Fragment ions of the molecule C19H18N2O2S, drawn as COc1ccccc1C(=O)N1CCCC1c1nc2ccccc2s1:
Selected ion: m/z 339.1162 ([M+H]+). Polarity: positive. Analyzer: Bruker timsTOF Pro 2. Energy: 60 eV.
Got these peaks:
77.039 / 100
79.054 / 9
92.026 / 32
105.034 / 7
120.021 / 8
135.045 / 97
173.030 / 6
